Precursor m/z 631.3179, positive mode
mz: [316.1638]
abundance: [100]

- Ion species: [2M+H]+
- Molecular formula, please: C15H20F3N3O
- Ion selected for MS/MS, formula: C30H41F6N6O2+
- Instrument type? Bruker timsTOF Pro 2
- CE: 20 eV
- Collision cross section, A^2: 249.8
